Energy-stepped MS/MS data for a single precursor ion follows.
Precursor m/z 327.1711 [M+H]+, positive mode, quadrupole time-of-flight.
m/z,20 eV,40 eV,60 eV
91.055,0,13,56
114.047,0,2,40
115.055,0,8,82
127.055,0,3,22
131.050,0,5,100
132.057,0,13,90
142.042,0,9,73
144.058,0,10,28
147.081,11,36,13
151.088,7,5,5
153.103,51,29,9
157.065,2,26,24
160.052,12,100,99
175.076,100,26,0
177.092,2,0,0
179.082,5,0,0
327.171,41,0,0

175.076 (C11H11O2+) is most intense at low collision energy but is overtaken by 131.050 (C9H7O+) at high collision energy.
Formula	C19H22N2O3
Smiles	COc1ccc(C2CC2C(=O)N2CCC(c3ncco3)CC2)cc1
